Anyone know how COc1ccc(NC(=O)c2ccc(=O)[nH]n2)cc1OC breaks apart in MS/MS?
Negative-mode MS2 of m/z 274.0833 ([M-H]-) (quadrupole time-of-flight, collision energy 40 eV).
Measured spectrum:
STRONG, 30-100%: 95.0252 / 122.0251 / 244.0366. MEDIUM, 5-30%: 120.0200 / 137.0488 / 145.0395 / 200.0461 / 216.0418.
Collision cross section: 169.2
